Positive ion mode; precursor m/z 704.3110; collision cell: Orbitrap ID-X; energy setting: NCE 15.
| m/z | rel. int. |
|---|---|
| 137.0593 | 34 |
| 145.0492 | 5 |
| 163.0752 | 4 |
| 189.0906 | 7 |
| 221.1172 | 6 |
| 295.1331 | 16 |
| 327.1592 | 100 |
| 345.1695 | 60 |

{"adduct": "[M+NH4]+", "formula": "C32H46O16", "groups": "phenol, alcohol, methoxy, glycoside, benzene ring", "smiles": "COc1cc(CC(COC2OC(CO)C(O)C(O)C2O)C(COC2OC(CO)C(O)C(O)C2O)Cc2ccc(O)c(OC)c2)ccc1O", "name": "Secoisolariciresinol diglucoside"}
